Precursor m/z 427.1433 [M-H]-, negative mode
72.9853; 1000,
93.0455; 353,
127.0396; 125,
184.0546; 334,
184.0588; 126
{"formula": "C19H23F3N4O2S", "fragments": "184.0546 C7H10N3OS-; 93.0455 C5H5N2-", "smiles": "c1(C2CCOCC2)nnc(NC(=O)NC(CCC)c2cccc(C(F)(F)F)c2)s1", "instrument": "Bruker timsTOF Pro 2", "collision_energy": "60 eV", "ccs": "220.0"}
